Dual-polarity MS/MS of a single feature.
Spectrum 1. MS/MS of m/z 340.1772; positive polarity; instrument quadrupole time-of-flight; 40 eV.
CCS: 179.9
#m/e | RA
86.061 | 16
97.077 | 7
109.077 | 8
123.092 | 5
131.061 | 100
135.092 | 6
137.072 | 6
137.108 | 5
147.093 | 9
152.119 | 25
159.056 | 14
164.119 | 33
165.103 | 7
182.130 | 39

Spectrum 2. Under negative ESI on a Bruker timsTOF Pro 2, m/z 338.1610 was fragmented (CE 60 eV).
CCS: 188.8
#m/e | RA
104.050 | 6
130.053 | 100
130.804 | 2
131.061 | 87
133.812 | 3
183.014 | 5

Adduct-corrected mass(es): 339.1699 from 340.1772 as [M+H]+; 339.1683 from 338.1610 as [M-H]-.
Question: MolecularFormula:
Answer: C18H21N5O2
Question: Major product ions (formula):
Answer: from the [M-H]- precursor, 131.061 C8H7N2-; 130.053 C8H6N2-; 104.050 C7H6N-
Question: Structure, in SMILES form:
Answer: Cc1c(C2OCCC2NC(=O)Cc2ccc3[nH]ncc3c2)cnn1C
